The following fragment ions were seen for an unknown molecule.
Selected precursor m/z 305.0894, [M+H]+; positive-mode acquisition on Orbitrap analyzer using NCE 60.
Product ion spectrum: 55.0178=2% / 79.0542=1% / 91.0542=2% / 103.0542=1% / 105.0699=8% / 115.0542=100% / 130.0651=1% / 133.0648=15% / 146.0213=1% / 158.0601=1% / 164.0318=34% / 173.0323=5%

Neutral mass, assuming [M+H]+: 305.0894 - 1.0073 = 304.0821 Da.
Accurate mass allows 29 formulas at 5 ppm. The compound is C16H11F3N2O (-0.7 ppm, 11 rings plus double bonds).
Fragments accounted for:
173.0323 C7H4F3N2+, loss of C9H8O
133.0648 C9H9O+, loss of C7H3F3N2
115.0542 C9H7+, loss of C7H5F3N2O
105.0699 C8H9+, loss of C8H3F3N2O
Fragments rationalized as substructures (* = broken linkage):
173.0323 *N=C(*)c1ccc(C(F)(F)F)cn1
133.0648 *OC1Cc2ccccc2C1*
115.0542 *C1Cc2ccccc2C1*
Candidate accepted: FC(F)(F)c1ccc(C2=NC3c4ccccc4CC3O2)nc1, C16H11F3N2O.
